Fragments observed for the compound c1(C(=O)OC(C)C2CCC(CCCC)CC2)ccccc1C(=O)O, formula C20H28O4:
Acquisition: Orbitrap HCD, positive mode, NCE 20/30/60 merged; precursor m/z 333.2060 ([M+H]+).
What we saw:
{"mz": 149.023, "int": 1.00} (C8H5O3+)
{"mz": 167.034, "int": 0.20} (C8H7O4+)
{"mz": 121.028, "int": 0.09} (C7H5O2+)
{"mz": 65.038, "int": 0.09} (C5H5+)
{"mz": 55.054, "int": 0.05} (C4H7+)
{"mz": 69.069, "int": 0.05} (C5H9+)
{"mz": 97.101, "int": 0.02} (C7H13+)
